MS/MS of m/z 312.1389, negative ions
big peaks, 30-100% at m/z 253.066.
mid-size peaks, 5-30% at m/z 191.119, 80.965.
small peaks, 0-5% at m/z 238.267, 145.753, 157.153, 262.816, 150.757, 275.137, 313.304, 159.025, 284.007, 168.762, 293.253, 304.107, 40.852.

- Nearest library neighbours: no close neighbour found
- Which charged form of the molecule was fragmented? [M-H]-
- If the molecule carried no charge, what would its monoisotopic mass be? 313.1460
- Possible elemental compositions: C14H23N3O3S (+0.5 ppm), C11H24FN3O4S (-3.1 ppm), C16H24ClNO3 (+5.4 ppm), C13H26Cl2FN3 (-8.3 ppm); 33 CHNOPSFCl formulas within 10 ppm
- Predicted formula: C14H23N3O3S
- Neutral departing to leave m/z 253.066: C3H9N
- Compound: 4-ethyl-N-(2-{[(propan-2-yl)sulfamoyl]amino}ethyl)benzamide
- Resolved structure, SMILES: CCc1ccc(C(=O)NCCNS(=O)(=O)NC(C)C)cc1
- Which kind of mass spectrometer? Bruker timsTOF Pro 2
- Collision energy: 20/40/60 eV combined
- CCS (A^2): 197.8
